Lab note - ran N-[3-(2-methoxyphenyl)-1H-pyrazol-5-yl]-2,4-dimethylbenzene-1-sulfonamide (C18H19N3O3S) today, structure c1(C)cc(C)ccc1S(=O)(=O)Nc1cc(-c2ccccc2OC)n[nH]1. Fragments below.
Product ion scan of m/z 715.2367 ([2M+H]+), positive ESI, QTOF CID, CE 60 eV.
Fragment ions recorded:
mid-size peaks (5-30%): [188.086	168.047]
big peaks (30-100%): [358.122	189.090]
